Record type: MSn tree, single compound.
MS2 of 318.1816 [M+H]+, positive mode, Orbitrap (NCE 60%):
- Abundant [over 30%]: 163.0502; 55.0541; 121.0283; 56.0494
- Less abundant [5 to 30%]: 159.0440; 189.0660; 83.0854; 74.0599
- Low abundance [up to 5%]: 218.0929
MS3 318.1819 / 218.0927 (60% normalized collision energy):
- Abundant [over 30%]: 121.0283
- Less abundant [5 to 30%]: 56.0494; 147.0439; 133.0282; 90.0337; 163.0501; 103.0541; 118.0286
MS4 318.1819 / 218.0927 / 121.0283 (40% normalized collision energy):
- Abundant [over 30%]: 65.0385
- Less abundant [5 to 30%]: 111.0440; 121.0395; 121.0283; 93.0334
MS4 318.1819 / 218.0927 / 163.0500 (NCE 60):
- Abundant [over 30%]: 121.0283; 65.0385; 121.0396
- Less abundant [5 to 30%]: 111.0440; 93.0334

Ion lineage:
C17H24N3O3+, minus C6H12O gives C11H12N3O2+, minus C3H5N gives C8H7N2O2+
Formula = C17H23N3O3
Smiles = OC(CNC1CCCCC1)COc1ccc(-c2nnco2)cc1
